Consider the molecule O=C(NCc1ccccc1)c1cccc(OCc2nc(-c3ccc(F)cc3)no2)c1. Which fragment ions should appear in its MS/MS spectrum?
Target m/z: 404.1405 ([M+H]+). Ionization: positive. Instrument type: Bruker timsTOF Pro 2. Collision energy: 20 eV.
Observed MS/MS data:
strong [above 30% of base peak]:
404.141 [C23H19FN3O3+] 297.068 [C16H10FN2O3+] 91.055 [C7H7+]
medium [5-30%]:
240.102 [C15H14NO2+]
weak [below 5%]:
387.115 [C23H16FN2O3+] 269.072 [C15H10FN2O2+] 149.051 [C8H6FN2+]
